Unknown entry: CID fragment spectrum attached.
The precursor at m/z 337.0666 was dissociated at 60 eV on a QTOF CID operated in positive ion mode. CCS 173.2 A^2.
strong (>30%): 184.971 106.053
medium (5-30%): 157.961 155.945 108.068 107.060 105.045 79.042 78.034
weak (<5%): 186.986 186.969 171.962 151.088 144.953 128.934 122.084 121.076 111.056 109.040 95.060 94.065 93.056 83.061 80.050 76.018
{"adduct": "[M+H]+", "neutral_mass": "336.0586", "formula": "C14H17BrN4O", "groups": "aniline nitrogen, pyridine, pyrazole, aryl bromide", "smiles": "Cn1cc(C2OCCC2CNc2cncc(Br)c2)cn1", "name": "rac-5-bromo-N-{[(2R,3S)-2-(1-methyl-1H-pyrazol-4-yl)oxolan-3-yl]methyl}pyridin-3-amine"}
